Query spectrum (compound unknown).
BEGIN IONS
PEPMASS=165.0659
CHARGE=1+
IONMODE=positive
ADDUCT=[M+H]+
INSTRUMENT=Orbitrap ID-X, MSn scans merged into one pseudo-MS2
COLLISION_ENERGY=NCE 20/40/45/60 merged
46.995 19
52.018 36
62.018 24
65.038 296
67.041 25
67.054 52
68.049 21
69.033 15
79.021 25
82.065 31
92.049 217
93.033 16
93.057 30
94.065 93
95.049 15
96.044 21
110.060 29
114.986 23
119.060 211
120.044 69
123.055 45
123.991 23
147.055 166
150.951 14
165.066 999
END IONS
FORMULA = C8H8N2O2
SMILES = O=C(O)c1cncnc1C1CC1
